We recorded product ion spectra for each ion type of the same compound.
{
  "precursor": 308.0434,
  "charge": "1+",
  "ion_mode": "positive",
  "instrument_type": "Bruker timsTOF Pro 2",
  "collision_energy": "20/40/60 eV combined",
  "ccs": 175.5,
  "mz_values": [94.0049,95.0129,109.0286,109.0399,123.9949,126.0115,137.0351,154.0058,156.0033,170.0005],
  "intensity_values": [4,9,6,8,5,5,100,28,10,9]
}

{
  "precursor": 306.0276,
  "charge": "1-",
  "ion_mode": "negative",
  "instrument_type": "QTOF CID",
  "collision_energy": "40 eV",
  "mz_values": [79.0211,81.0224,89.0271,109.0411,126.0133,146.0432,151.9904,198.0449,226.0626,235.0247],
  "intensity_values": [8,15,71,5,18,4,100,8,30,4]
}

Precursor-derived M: 307.0361 from 308.0434 as [M+H]+; 307.0349 from 306.0276 as [M-H]-.
Empirical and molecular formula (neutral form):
C13H10ClN3O4
Fragment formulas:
from the [M-H]- precursor, 151.9904 C7H3ClNO-, 109.0411 C5H5N2O-, 89.0271 C6H3N-
Which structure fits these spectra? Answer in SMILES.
Cn1nc(C(=O)Nc2cc(C(=O)O)ccc2Cl)ccc1=O
